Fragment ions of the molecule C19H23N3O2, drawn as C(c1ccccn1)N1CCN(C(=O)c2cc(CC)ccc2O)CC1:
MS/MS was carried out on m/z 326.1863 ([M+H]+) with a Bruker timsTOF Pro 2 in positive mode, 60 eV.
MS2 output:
70.0651  25
77.0385  90
80.0494  16
84.0682  27
85.0757  15
91.0545  56
92.0498  63
93.0572  23
94.0649  14
99.0919  95
103.0545  48
106.0654  11
121.0651  15
135.0920  52
149.0602  100
178.1343  26
CCS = 184.1
